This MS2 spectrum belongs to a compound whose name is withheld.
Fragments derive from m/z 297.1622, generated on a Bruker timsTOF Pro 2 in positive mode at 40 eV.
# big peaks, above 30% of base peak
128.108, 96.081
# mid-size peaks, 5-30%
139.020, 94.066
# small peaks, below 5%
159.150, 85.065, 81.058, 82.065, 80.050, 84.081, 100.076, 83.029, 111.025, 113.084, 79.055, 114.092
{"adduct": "[M+H]+", "formula": "C15H21FN2O3", "smiles": "COC1CC(CN(C)C(=O)c2ccc(F)cc2O)N(C)C1"}
